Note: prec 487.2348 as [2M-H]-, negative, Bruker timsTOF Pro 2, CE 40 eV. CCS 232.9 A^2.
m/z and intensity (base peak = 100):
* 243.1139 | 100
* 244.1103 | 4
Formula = C14H16N2O2
Fragments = 243.1139 C14H15N2O2-
